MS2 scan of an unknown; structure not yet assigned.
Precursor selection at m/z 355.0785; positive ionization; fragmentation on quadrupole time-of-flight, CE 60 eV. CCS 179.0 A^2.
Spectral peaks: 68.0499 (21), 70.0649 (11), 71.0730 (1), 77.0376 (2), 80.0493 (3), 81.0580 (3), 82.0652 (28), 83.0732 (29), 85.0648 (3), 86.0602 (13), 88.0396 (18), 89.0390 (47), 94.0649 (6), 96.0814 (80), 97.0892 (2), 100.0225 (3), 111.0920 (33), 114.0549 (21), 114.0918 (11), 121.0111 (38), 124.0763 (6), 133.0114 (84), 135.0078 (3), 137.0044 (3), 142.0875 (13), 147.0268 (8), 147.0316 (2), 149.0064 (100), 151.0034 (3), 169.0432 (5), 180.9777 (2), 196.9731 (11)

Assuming [M+H]+, subtracting the adduct gives 355.0785 - 1.0073 = 354.0712 Da for the neutral.
Neutral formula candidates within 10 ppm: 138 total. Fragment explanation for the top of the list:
C13H12F2N6O2S +0.5 ppm, 100%
C15H18N2O4S2 +1.2 ppm, 100%
C12H14ClF3N4O3 +1.6 ppm, 100%
C11H14F3N4O4P +2.1 ppm, 100%
Tied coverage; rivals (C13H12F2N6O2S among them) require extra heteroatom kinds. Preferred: C15H18N2O4S2, +1.2 ppm, RDBE 8.
Candidate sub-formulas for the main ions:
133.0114 C8H5S+, loss of C7H14N2O4S
114.0549 C5H8NO2+, loss of C10H11NO2S2
111.0920 C6H11N2+, loss of C9H8O4S2
96.0814 C6H10N+, loss of C9H9NO4S2
83.0732 C5H9N+, loss of C10H10NO4S2
82.0652 C5H8N+, loss of C10H11NO4S2
68.0499 C4H6N+, loss of C11H13NO4S2
Compound: O=C(O)CN1CCC(NS(=O)(=O)c2csc3ccccc23)CC1; Formula: C15H18N2O4S2
